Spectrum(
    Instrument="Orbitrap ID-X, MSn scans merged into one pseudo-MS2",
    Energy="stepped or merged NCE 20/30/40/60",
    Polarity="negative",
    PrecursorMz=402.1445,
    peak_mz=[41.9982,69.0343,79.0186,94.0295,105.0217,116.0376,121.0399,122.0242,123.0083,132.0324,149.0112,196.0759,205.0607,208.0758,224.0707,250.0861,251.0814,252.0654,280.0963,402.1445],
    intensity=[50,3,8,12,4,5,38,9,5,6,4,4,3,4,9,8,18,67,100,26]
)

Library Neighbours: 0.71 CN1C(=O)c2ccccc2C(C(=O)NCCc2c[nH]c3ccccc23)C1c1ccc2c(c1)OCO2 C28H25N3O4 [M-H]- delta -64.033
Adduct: [M-H]-
Neutral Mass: 403.1532
Formula: C23H21N3O4
Fragments: 280.0963 C17H14NO3-; 252.0654 C15H10NO3-; 251.0814 C15H11N2O2-; 121.0399 C6H5N2O-; 41.9982 CNO-
Diagnostic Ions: 41.9982 = cyanate
Groups: amide; benzene ring; pyridine
Smiles: O=C(NC(Cc1ccccc1)C(=O)Nc1ccc2c(c1)OCCO2)c1cccnc1
